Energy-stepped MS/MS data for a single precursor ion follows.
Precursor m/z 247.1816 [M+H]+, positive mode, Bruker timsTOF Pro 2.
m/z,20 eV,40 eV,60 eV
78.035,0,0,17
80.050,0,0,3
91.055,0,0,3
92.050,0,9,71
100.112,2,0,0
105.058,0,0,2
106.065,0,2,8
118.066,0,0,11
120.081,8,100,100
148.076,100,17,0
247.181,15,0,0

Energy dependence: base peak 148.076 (C9H10NO+) at low CE -> 120.081 (C8H10N+) at high CE.
Q: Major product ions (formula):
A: 148.076 C9H10NO+, 120.081 C8H10N+, 118.066 C8H8N+, 92.050 C6H6N+, 78.035 C5H4N+
Q: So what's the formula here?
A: C15H22N2O
Q: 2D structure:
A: CN(C(=O)CCCc1ccccn1)C1CCCC1
